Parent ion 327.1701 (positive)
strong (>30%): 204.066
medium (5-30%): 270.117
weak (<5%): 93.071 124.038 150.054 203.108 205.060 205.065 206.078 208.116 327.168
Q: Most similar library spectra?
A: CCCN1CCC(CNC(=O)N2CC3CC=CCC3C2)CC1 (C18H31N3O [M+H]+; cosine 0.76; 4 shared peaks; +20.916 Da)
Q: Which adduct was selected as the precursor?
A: [M+H]+
Q: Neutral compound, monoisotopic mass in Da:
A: 326.1630
Q: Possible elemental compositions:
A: C19H22N2O3 (-0.7 ppm), C13H24F2N2O5 (-7.7 ppm), C14H28FO5P (-9.2 ppm); 40 CHNOPSFCl formulas within 10 ppm
Q: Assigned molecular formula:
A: C19H22N2O3
Q: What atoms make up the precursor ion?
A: C19H23N2O3+
Q: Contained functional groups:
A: amide, methoxy, benzene ring
Q: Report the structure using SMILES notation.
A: COc1ccc(NC(=O)C2CC3C=CC2C3)c(C(=O)NC2CC2)c1
Q: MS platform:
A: Bruker timsTOF Pro 2
Q: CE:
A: 20 eV
Q: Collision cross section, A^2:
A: 270.4
